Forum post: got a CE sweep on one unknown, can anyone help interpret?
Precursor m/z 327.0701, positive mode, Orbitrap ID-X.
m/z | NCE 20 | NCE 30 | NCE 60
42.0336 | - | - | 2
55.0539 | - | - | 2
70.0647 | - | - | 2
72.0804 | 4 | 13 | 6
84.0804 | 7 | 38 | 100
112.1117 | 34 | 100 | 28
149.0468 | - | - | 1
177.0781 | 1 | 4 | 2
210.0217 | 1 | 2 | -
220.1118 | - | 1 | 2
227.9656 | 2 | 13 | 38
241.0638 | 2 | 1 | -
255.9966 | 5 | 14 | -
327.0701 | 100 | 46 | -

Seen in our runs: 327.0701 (C14H20BrN2O2+) tops the low-energy scan, 84.0804 (C5H10N+) tops the high-energy scan.
- Which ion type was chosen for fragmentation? [M+H]+
- What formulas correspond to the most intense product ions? 255.9966 C10H11BrNO2+; 227.9656 C8H7BrNO2+; 112.1117 C7H14N+; 84.0804 C5H10N+; 72.0804 C4H10N+
- Which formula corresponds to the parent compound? C14H19BrN2O2
- Please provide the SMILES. O=C(O)c1cc(Br)cc(NCCCN2CCCC2)c1
